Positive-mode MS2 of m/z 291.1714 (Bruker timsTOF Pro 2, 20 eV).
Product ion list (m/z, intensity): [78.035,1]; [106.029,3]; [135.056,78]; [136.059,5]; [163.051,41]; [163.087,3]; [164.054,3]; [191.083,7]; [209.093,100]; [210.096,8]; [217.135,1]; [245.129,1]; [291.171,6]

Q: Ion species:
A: [M+H]+
Q: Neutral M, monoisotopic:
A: 290.1630
Q: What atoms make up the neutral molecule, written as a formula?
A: C16H22N2O3
Q: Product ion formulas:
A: 209.093 C10H13N2O3+; 163.051 C8H7N2O2+; 135.056 C7H7N2O+
Q: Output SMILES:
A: CCOC(=O)CN(C(=O)c1ccccn1)C1CCCCC1
